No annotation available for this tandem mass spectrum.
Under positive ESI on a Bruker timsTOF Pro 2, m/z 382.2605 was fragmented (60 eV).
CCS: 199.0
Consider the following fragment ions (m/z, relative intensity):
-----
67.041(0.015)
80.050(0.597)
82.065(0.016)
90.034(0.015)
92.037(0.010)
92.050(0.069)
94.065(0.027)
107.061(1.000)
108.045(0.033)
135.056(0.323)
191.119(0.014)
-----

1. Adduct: [M+H]+
2. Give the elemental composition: C22H31N5O
3. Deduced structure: CCC(C)n1ncc(C(=O)NC2CCN(Cc3cccnc3)CC2)c1C1CC1
